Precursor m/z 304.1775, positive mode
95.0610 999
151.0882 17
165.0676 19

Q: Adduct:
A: [M+H]+
Q: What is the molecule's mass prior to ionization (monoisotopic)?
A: 303.1695
Q: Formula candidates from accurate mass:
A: C12H22FN5O3 (-1.5 ppm), C15H21N5O2 (+2.3 ppm), C10H21F4N5O (+6.6 ppm), C14H25NO6 (+6.7 ppm); 14 CHNOPSFCl formulas within 10 ppm
Q: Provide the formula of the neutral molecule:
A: C15H21N5O2
Q: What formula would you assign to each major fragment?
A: 95.0610 C5H7N2+
Q: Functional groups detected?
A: amide; pyrazole
Q: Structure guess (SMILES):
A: CCN(Cc1cnn(C)c1)C(=O)c1nn2c(c1C)OCCC2
Q: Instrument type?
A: Bruker timsTOF Pro 2
Q: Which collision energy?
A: 40 eV
Q: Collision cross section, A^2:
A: 246.2
